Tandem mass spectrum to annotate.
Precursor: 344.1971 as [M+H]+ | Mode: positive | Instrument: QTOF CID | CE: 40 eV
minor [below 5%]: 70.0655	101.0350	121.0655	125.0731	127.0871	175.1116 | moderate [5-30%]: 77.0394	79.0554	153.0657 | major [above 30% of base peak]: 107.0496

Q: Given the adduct [M+H]+, what is the neutral mass? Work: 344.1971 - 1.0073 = 343.1898 Da.
Mass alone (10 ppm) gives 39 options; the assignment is C19H25N3O3, error +0.7 ppm, RDBE 9.
Fragment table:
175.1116 C12H15O+, loss of C7H11N3O2
153.0657 C7H9N2O2+, loss of C12H17NO
127.0871 C6H11N2O+, loss of C13H15NO2
107.0496 C7H7O+, loss of C12H19N3O2
79.0554 C6H7+, loss of C13H19N3O3
77.0394 C6H5+, loss of C13H21N3O3; phenyl
70.0655 C4H8N+, loss of C15H18N2O3
Q: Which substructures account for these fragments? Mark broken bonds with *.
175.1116 *Cc1ccccc1OC1CCCC1
153.0657 *C(=O)N1CC(=O)N(C2CC2)C1
127.0871 *N1CC(=O)N(C2CC2)C1
107.0496 *Cc1ccccc1O*
Structure: O=C(NCc1ccccc1OC1CCCC1)N1CC(=O)N(C2CC2)C1 (C19H25N3O3).
